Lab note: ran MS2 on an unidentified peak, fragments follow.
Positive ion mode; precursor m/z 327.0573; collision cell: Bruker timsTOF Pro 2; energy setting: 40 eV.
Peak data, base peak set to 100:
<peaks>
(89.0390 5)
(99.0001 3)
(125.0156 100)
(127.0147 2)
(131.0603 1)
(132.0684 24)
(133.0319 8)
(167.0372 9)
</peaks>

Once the [M+H]+ adduct is accounted for, M = 327.0573 - 1.0073 = 326.0500 Da.
Of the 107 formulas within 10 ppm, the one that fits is C14H15ClN2O3S (+2.6 ppm, RDBE 8).
Going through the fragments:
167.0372 C8H8ClN2+, loss of C6H8O3S
133.0319 C5H9O2S+, loss of C9H7ClN2O
132.0684 C8H8N2+, loss of C6H8ClO3S
125.0156 C7H6Cl+, loss of C7H10N2O3S; chlorobenzyl
89.0390 C7H5+, loss of C7H11ClN2O3S
Q: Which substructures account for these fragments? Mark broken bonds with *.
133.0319 *CC1CCS(=O)(=O)C1
125.0156 *Cc1ccccc1Cl
89.0390 *Cc1ccccc1*
Conclusion: 3-({3-[(2-chlorophenyl)methyl]-1,2,4-oxadiazol-5-yl}methyl)-1lambda6-thiolane-1,1-dione, C14H15ClN2O3S, O=S1(=O)CCC(Cc2nc(Cc3ccccc3Cl)no2)C1.
